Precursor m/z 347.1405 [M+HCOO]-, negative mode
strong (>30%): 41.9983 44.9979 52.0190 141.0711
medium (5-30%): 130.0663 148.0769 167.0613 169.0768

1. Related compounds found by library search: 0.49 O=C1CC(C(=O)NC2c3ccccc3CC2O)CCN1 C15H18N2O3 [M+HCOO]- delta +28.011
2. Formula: C20H18N2O
3. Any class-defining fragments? 41.9983 = cyanate
4. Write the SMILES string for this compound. c1ccc2cccc(C=NNC(=O)CCc3ccccc3)c2c1
5. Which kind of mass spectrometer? Orbitrap ID-X
6. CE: NCE 60
